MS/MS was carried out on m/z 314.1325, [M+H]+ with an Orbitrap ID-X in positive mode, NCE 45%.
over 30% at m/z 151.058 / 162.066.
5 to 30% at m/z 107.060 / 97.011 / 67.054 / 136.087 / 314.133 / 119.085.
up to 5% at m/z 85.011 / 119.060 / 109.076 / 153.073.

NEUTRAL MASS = 313.1249
FORMULA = C17H19N3OS
RDBE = 10
GROUPS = amide; thiophene; pyrimidine
SMILES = O=C(N1CCc2ncncc2C1)C1(c2cccs2)CCCC1
